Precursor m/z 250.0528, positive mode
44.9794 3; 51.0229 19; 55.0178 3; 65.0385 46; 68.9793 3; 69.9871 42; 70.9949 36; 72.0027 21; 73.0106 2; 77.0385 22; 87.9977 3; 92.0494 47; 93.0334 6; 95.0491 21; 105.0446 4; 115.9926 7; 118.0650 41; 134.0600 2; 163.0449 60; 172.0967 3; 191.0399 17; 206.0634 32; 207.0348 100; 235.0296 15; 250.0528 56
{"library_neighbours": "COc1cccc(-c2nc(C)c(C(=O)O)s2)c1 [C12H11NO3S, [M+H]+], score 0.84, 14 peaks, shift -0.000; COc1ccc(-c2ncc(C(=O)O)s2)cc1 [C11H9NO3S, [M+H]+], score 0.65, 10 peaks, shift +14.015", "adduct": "[M+H]+", "neutral_mass": "249.0460", "formula": "C12H11NO3S", "fragments": "207.0348 C10H9NO2S+, 163.0449 C9H9NS+, 65.0385 C5H5+", "diagnostic_ions": "77.0385 = phenyl", "rdbe": "8", "smiles": "COc1ccc(-c2nc(C)c(C(=O)O)s2)cc1", "instrument": "Orbitrap ID-X, MSn scans merged into one pseudo-MS2", "collision_energy": "stepped or merged NCE 20/40/45/60"}
